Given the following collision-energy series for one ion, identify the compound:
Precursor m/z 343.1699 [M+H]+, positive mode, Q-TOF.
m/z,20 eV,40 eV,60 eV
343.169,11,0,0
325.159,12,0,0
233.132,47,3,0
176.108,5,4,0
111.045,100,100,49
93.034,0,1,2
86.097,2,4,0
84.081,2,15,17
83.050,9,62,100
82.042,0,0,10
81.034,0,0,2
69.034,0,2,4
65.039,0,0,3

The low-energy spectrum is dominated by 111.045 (C6H7O2+), the high-energy spectrum by 83.050 (C5H7O+).
1. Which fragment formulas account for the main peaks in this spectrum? 325.159 C16H25N2O3S+, 233.132 C10H21N2O2S+, 111.045 C6H7O2+, 84.081 C5H10N+, 83.050 C5H7O+, 82.042 C5H6O+
2. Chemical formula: C16H26N2O4S
3. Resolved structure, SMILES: O=S(=O)(NC1CCCC1)C1CCCN(Cc2ccc(CO)o2)C1
